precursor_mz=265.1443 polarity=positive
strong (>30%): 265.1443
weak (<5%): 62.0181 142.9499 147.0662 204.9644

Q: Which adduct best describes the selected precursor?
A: [M+H-2H2O]+
Q: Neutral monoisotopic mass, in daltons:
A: 300.1586
Q: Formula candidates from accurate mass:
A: C8H24N6O4S (+0.6 ppm), C16H20N4O2 (-1.6 ppm), C9H17FN10O (+3.6 ppm); 14 CHNOPSFCl formulas within 5 ppm
Q: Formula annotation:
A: C16H20N4O2
Q: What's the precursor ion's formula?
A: C16H17N4+
Q: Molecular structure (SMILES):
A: CCCn1c(NC(=O)C2CCCC(=O)N2)nc2ccccc21
Q: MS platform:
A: Orbitrap ID-X
Q: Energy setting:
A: NCE 20%
